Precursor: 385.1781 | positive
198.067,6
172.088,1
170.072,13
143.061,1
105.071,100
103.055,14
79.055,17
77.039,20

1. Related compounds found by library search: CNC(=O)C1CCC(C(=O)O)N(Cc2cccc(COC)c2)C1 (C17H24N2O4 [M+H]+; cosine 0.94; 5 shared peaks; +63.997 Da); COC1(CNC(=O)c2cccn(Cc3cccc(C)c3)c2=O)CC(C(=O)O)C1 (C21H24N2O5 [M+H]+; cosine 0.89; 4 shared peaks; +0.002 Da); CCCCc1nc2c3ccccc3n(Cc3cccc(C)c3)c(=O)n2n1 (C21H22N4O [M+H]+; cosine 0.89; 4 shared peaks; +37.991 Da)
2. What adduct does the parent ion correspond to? [M+H]+
3. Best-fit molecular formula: C22H20N6O
4. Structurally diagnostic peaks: 77.039 = phenyl
5. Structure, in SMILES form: Cc1ccccc1Cn1ccc(NC(=O)c2ccc(Nc3ncccn3)cc2)n1
6. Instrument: Bruker timsTOF Pro 2
7. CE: 60 eV
8. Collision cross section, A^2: 202.3
